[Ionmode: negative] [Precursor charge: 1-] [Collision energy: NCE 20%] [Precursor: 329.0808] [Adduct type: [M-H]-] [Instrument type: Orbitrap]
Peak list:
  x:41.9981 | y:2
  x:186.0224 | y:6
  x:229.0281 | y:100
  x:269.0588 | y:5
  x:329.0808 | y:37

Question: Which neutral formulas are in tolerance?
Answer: C16H23ClOS2 (+0.6 ppm), C13H18N2O6S (-1.5 ppm), C11H16Cl2N8 (+1.8 ppm), C13H24ClFO2S2 (-2.9 ppm); 41 CHNOPSFCl formulas within 5 ppm
Question: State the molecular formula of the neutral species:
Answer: C13H18N2O6S
Question: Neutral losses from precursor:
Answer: C2H4O2 (acetic acid) to 269.0588
Question: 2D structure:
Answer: c1(S(=O)(=O)NC(C)(C)CC(=O)O)ccc(OC)c(C(N)=O)c1
